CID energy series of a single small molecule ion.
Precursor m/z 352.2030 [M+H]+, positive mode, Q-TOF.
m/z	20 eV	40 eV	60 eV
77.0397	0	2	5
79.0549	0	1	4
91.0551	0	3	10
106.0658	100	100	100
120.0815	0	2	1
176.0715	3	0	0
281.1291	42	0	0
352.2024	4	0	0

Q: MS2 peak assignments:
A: 281.1291 C17H17N2O2+; 106.0658 C7H8N+; 91.0551 C7H7+
Q: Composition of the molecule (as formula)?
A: C21H25N3O2
Q: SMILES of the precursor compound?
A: O=C(Cc1ccccc1)NCC(=O)Nc1ccc(CN2CCCC2)cc1
Q: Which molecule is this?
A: 2-phenyl-N-[({4-[(pyrrolidin-1-yl)methyl]phenyl}carbamoyl)methyl]acetamide
